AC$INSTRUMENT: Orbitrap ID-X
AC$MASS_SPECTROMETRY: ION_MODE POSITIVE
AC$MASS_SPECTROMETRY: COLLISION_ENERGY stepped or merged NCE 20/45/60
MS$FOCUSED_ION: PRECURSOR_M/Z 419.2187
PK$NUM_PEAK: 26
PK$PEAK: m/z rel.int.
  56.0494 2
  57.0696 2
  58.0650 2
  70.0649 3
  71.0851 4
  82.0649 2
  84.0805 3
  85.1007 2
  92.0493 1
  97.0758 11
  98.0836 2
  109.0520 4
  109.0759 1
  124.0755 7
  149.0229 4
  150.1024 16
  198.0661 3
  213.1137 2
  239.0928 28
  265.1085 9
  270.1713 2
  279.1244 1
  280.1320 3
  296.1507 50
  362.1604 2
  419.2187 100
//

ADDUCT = [M+H]+
FORMULA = C23H26N6O2
SMILES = c1cccc(OC)c1NC(=O)Nc1cccc(-c2ccc(N3CCN(C)CC3)nn2)c1
